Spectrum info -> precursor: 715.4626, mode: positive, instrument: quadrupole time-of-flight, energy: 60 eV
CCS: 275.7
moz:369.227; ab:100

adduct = [2M+Na]+
neutral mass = 346.2369
formula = C19H30N4O2
fragments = 369.227 C19H30N4NaO2+
